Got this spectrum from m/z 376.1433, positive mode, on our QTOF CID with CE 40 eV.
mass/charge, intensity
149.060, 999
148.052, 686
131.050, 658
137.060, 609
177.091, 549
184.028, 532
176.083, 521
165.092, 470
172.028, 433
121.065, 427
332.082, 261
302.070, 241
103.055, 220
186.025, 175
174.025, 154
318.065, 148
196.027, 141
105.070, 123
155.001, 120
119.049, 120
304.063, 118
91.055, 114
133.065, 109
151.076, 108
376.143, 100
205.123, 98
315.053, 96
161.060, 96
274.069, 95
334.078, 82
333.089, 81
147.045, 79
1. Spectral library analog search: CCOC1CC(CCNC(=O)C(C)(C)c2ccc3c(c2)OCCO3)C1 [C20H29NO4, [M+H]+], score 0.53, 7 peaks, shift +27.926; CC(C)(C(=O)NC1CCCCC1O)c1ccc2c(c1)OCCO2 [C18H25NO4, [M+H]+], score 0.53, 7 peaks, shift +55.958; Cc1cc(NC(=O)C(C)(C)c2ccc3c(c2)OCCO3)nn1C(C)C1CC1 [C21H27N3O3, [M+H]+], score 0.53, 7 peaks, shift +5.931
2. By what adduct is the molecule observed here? [M+H]+
3. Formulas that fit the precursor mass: C19H22ClN3O3 (+2.8 ppm), C14H28ClFNO5P (-4.6 ppm), C15H26ClF3NO2P (+4.9 ppm); 98 CHNOPSFCl formulas within 10 ppm
4. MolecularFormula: C19H22ClN3O3
5. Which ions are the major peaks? 149.060 C9H9O2+; 137.060 C8H9O2+; 131.050 C9H7O+
6. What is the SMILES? CCOc1cc2c(cc1OCC)CN(c1ncc(C(N)=O)cc1Cl)CC2
